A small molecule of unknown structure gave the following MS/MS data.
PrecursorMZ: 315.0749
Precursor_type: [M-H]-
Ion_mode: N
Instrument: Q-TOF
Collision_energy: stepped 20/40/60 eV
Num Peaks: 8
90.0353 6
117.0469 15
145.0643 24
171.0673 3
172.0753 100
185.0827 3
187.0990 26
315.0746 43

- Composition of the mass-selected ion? C15H15N4S2-
- What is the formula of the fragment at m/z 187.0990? C10H11N4-
- Formula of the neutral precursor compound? C15H16N4S2
- Unsaturation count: 10
- Which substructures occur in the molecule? aniline nitrogen; thioether; benzene ring; thiophene
- Output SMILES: CSc1ccc(CNc2cccc(-c3n[nH]c(C)n3)c2)s1
